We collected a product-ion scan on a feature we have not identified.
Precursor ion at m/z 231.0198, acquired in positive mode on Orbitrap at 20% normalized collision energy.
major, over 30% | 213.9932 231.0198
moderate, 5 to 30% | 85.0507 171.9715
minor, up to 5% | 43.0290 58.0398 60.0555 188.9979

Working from [M+H]+: M = 231.0198 - 1.0073 = 230.0125 Da.
Formula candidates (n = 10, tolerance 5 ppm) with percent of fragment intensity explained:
C9H5F3N2S -0.1 ppm, 64%
C8H8Cl2N4 -0.3 ppm, 100%
C5H11ClN2O4S -1.2 ppm, 64%
C6H4ClFN6O +2.6 ppm, 97%
C12H7O3P -3.3 ppm, 16%
With C8H8Cl2N4, the peak at m/z 60.0555 becomes CH6N3+; with C6H4ClFN6O it stays unassigned.
The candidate C8H8Cl2N4 wins on explained fragment intensity; error -0.3 ppm, RDBE 6.
What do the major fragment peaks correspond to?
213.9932 C8H6Cl2N3+, loss of ammonia (H3N)
171.9715 C7H4Cl2N+, loss of CH5N3
85.0507 C2H5N4+, loss of C6H4Cl2
Candidate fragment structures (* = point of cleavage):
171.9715 *N=Cc1c(Cl)cccc1Cl
85.0507 *C=NN=C(N)N
Conclusion: guanabenz, C8H8Cl2N4, NC(N)=NN=Cc1c(Cl)cccc1Cl.
A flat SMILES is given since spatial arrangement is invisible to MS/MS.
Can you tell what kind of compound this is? Halobenzenes
